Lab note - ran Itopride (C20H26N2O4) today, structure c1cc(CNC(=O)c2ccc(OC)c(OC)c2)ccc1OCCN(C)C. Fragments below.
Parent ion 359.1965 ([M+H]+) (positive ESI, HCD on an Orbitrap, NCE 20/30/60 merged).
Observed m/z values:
# Product m/z	intensity %
72.081	100
166.123	10
165.055	6
44.049	6
70.065	5
359.198	4
